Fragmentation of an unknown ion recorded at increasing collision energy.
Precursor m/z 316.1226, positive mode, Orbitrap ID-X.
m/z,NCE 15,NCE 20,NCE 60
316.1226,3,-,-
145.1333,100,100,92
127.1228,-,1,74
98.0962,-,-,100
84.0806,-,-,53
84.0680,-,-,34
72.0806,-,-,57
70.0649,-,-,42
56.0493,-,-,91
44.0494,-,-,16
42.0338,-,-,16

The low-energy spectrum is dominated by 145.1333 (C7H17N2O+), the high-energy spectrum by 98.0962 (C6H12N+).
adduct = [M+H]+
fragments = 145.1333 C7H17N2O+, 127.1228 C7H15N2+, 98.0962 C6H12N+, 84.0806 C5H10N+, 84.0680 C4H8N2+, 72.0806 C4H10N+, 70.0649 C4H8N+, 56.0493 C3H6N+
formula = C14H19ClFN3O2
smiles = N1(C(=O)Nc2cc(F)cc(Cl)c2)CCN(CC(C)O)CC1
